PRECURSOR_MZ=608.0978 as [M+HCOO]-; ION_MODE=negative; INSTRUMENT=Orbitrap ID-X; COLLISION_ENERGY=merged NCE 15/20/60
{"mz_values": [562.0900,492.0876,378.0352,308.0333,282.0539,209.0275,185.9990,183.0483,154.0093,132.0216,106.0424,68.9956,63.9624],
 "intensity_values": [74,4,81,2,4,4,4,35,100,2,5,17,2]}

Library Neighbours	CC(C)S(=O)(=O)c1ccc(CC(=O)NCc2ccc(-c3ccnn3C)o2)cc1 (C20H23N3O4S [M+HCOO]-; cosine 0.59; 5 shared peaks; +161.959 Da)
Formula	C25H20F7NO4S
Precursor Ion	C26H21F7NO6S-
Fragments	209.0275 C10H9O3S-; 183.0483 C9H11O2S-; 68.9956 CF3-
Smiles	CCS(=O)(=O)c1ccc(CC(=O)Nc2ccc(-c3ccc(C(O)(C(F)(F)F)C(F)(F)F)cc3F)cc2)cc1
